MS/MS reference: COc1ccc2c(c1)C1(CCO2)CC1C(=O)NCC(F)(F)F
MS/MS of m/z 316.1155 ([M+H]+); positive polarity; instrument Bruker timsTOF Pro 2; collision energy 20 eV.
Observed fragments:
high (>30%): 189.092 217.087 [C13H13O3+]. mid (5-30%): 137.061 175.076 316.117 [C15H17F3NO3+]. low (<5%): 151.076 161.061 192.064 [C8H9F3NO+] 199.076 288.085 [C13H13F3NO3+].
